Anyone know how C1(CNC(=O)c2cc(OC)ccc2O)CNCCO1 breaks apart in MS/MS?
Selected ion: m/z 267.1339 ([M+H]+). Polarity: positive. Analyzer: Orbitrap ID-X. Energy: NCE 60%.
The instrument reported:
| m/z | rel. int. |
|---|---|
| 95.0490 | 999 |
| 151.0391 | 980 |
| 74.0598 | 395 |
| 56.0493 | 367 |
| 100.0755 | 363 |
| 123.0440 | 335 |
| 117.1022 | 302 |
| 141.0547 | 238 |
| 88.0755 | 211 |
| 65.0384 | 107 |
| 108.0205 | 103 |
| 70.0649 | 78 |
